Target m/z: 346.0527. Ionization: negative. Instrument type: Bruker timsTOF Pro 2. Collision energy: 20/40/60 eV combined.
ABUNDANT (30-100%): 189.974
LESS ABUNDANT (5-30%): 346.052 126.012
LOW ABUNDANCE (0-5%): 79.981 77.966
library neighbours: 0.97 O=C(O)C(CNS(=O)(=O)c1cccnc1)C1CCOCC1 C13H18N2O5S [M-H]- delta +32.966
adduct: [M-H]-
formula: C14H18ClNO5S
smiles: O=C(O)C(CNS(=O)(=O)c1ccc(Cl)cc1)C1CCOCC1
